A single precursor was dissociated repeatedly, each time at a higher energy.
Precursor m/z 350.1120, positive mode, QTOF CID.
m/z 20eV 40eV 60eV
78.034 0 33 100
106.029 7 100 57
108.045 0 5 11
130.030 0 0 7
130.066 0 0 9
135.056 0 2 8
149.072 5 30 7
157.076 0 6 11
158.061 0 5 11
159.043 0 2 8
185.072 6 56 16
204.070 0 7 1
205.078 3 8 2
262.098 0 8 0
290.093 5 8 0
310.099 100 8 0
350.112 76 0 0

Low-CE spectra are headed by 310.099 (C17H13FN3O2+); high-CE spectra are headed by 78.034 (C5H4N+).
1. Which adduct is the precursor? [M+H]+
2. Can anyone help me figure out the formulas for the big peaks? 310.099 C17H13FN3O2+, 158.061 C10H8NO+, 157.076 C10H9N2+, 108.045 C6H6NO+, 106.029 C6H4NO+, 78.034 C5H4N+
3. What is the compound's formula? C17H14F3N3O2
4. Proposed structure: O=C1NCCN(C(=O)c2cccnc2)C1c1ccccc1C(F)(F)F
5. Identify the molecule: 4-(pyridine-3-carbonyl)-3-[2-(trifluoromethyl)phenyl]piperazin-2-one
